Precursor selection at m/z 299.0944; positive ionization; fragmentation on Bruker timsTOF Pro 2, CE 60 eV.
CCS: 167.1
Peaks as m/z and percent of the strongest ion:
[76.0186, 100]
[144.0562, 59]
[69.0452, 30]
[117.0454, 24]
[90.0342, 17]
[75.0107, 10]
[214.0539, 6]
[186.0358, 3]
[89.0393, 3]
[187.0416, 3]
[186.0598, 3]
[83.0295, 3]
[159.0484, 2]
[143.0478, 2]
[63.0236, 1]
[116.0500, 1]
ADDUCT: [M+H]+
NEUTRAL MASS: 298.0866
PRECURSOR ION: C15H12FN4O2+
FORMULA: C15H11FN4O2
RDBE: 12
GROUPS: amide, phenol, benzene ring, pyridine, pyrazole, aryl fluoride
SMILES: O=C(Nc1cc(F)ccc1O)c1cc(-n2cccn2)ccn1
NAME: N-(5-fluoro-2-hydroxyphenyl)-4-(1H-pyrazol-1-yl)pyridine-2-carboxamide
